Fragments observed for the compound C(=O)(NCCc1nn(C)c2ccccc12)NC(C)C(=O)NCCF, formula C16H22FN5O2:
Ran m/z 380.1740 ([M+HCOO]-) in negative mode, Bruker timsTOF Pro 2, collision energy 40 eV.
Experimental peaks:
86.0603 28 C4H8NO-
109.0413 42
112.0503 61 C4H6N3O-
113.0353 328 C4H5N2O2-
113.0715 912 C5H9N2O-
126.0669 372 C5H8N3O-
133.0777 999 C5H10FN2O-
138.0665 86 C6H8N3O-
139.0516 106 C6H7N2O2-
154.0623 111 C6H8N3O2-
156.0767 872 C6H10N3O2-
271.1195 537 C14H15N4O2-
271.1296 82
CCS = 190.3
